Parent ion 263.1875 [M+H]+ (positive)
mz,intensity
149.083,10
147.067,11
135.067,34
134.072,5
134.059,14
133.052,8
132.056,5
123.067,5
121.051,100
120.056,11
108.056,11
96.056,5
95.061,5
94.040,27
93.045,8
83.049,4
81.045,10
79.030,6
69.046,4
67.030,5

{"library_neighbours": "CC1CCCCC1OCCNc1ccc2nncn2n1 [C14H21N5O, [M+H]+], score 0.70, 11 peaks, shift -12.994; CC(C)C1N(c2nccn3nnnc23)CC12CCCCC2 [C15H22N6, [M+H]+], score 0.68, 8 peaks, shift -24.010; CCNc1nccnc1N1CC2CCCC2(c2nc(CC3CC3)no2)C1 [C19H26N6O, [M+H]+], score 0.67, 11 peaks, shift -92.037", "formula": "C14H22N4O", "fragments": "149.083 C7H9N4+, 147.067 C7H7N4+, 135.067 C6H7N4+, 121.051 C5H5N4+, 120.056 C6H6N3+, 108.056 C5H6N3+, 94.040 C4H4N3+, 81.045 C4H5N2+", "smiles": "CCNc1nccnc1N1CC(C)OC(C2CC2)C1", "instrument": "Bruker timsTOF Pro 2", "collision_energy": "60 eV", "ccs": "163.1"}
